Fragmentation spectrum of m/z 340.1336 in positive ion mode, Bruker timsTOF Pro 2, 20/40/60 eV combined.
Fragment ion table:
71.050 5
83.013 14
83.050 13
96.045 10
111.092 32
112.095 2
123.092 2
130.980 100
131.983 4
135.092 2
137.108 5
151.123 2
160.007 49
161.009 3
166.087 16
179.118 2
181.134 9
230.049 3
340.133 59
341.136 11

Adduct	[M+H]+
Formula	C15H21N3O4S
Groups	sulfonamide, furan, pyrazole
Smiles	Cc1nn(C)c(C)c1C1OCCC1CNS(=O)(=O)c1ccco1
